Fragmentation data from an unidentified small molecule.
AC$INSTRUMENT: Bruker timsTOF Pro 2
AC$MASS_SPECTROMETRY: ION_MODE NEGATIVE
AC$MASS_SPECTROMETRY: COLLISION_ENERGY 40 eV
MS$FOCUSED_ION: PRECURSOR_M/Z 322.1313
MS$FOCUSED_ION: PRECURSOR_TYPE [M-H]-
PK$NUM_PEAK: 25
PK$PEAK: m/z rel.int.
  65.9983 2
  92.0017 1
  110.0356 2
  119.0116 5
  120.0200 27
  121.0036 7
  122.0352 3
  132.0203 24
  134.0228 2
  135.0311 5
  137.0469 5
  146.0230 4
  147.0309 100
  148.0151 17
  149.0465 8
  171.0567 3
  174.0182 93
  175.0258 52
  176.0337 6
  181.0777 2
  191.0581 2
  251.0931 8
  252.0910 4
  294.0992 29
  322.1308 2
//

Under [M-H]-, neutral M equals 322.1313 + 1.0073 = 323.1386 Da.
34 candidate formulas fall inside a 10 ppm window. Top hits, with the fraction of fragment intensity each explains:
C17H17N5O2 +1.1 ppm, 94%
C14H18FN5O3 -2.4 ppm, 87%
C17H25NOS2 +2.5 ppm, 74%
C14H21N5O2S -9.3 ppm, 85%
We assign C17H17N5O2, which fits the MS/MS peaks best (+1.1 ppm; RDBE = 12).
MS2 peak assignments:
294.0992 C15H12N5O2-, loss of ethylene (C2H4)
176.0337 C7H4N4O2-, loss of C10H12N
175.0258 C7H3N4O2-, loss of C10H13N
174.0182 C7H2N4O2-, loss of C10H14N
149.0465 C6H5N4O-, loss of C11H11NO
147.0309 C6H3N4O-, loss of C11H13NO
135.0311 C5H3N4O-, loss of C12H13NO
132.0203 C6H2N3O-, loss of C11H14N2O
120.0200 C5H2N3O-, loss of C12H14N2O
Assign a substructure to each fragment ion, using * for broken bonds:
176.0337 *C(=O)Cn1[nH]cc2c(=O)ncnc1-2
175.0258 *C(=O)Cn1[nH]cc2c(=O)ncnc1-2
149.0465 *Cn1[nH]cc2c(=O)ncnc1-2
147.0309 *Cn1[nH]cc2c(=O)ncnc1-2
The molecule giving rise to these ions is O=C(Cn1[nH]cc2c(=O)ncnc1-2)NC1(c2ccccc2)CCC1 (C17H17N5O2).
